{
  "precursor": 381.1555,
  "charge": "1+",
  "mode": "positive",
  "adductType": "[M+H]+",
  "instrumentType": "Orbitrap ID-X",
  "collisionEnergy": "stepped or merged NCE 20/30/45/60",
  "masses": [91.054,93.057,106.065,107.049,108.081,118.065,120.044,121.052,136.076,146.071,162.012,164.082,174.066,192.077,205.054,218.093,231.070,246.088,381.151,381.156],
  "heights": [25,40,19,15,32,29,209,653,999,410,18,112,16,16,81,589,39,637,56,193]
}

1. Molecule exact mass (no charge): 380.1485
2. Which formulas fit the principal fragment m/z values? 246.088 C12H12N3O3+; 218.093 C11H12N3O2+; 146.071 C8H8N3+; 136.076 C8H10NO+; 121.052 C7H7NO+
3. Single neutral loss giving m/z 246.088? C8H9NO
4. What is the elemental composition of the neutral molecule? C20H20N4O4
5. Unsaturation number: 13
6. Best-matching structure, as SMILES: c1nccc2c1N(C(=O)C1CC(=O)N(c3ccccc3OC)C1)CCC(=O)N2
7. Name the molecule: 1-(2-methoxyphenyl)-4-{2-oxo-1H,2H,3H,4H,5H-pyrido[3,4-b][1,4]diazepine-5-carbonyl}pyrrolidin-2-one
